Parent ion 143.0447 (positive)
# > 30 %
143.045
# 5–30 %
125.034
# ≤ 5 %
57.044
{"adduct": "[M+H]+", "candidate_formulas": "C3H8F2N2S (-1.4 ppm), C5H6N2O3 (-2.9 ppm)", "formula": "C5H6N2O3", "precursor_ion": "C5H7N2O3+", "name": "5-hydroxy-1-methyl-1H-pyrazole-4-carboxylic acid", "smiles": "Cn1[nH]cc(C(=O)O)c1=O", "instrument": "Orbitrap ID-X", "collision_energy": "NCE 20"}
